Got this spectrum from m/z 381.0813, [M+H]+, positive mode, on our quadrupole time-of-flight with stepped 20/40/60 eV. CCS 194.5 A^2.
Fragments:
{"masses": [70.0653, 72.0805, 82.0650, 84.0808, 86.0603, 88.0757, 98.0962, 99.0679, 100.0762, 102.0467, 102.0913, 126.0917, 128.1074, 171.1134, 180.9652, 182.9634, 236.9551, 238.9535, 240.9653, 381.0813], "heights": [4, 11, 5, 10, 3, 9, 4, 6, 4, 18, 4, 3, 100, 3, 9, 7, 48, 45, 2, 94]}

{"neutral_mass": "380.0736", "precursor_ion": "C17H22BrN2O3+", "fragments": "236.9551 C10H6BrO2+, 180.9652 C8H6Br+, 128.1074 C7H14NO+, 102.0467 C8H6+, 99.0679 C5H9NO+, 88.0757 C4H10NO+, 84.0808 C5H10N+, 72.0805 C4H10N+", "diagnostic_ions": "100.0762 = methylene-morpholinium", "formula": "C17H21BrN2O3", "rdbe": "8", "groups": "amide; tertiary amine; benzene ring; morpholine; furan; aryl bromide", "name": "5-bromo-3-methyl-N-[1-(4-methylmorpholin-2-yl)ethyl]-1-benzofuran-2-carboxamide", "smiles": "Cc1c(C(=O)NC(C)C2CN(C)CCO2)oc2ccc(Br)cc12"}
